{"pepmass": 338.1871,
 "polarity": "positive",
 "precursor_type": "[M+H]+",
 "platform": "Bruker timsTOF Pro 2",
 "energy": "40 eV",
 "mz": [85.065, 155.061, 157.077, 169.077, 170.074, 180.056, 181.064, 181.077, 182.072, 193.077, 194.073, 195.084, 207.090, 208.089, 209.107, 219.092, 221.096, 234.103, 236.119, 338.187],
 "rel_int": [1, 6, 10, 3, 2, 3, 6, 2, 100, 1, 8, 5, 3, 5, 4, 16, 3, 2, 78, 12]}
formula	C20H23N3O2
smiles	C1CN(c2c(C#N)cnc3ccccc23)CCC1OCC1CCOC1
